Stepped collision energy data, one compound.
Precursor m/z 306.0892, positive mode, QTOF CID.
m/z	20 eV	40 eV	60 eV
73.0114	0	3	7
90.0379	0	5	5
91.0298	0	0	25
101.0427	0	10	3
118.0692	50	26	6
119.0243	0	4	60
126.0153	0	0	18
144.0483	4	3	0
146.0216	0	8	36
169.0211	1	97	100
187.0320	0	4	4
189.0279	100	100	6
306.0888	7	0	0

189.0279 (C7H4F3N2O+) dominates at low energy and 169.0211 (C7H3F2N2O+) at high energy.
Selected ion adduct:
[M+H]+
Major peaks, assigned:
189.0279 C7H4F3N2O+; 169.0211 C7H3F2N2O+; 146.0216 C6H3F3N+; 126.0153 C6H2F2N+; 119.0243 C6H3N2O+; 118.0692 C5H12NS+
Which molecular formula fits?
C12H14F3N3OS
Structure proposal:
O=C(Nc1cccc(C(F)(F)F)n1)N1CCCSCC1
